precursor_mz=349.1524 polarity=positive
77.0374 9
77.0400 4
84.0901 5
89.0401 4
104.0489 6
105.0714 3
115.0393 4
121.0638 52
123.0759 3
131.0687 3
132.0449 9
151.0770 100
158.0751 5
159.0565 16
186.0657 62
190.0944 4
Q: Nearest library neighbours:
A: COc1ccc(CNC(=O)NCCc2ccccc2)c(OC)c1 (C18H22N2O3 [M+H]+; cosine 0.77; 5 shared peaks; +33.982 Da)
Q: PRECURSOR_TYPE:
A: [M+Na]+
Q: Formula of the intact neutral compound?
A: C19H22N2O3
Q: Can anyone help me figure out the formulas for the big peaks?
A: 186.0657 C10H11NaO2+; 159.0565 C9H7N2O+; 151.0770 C9H11O2+; 132.0449 C8H6NO+; 104.0489 C7H6N+
Q: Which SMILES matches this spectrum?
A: COc1ccc(CN(C(=O)c2cccc(C)n2)C2CC2)c(OC)c1
Q: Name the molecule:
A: N-cyclopropyl-N-[(2,4-dimethoxyphenyl)methyl]-6-methylpyridine-2-carboxamide
Q: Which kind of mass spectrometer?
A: Bruker timsTOF Pro 2
Q: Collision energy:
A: 40 eV
Q: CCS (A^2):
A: 186.3
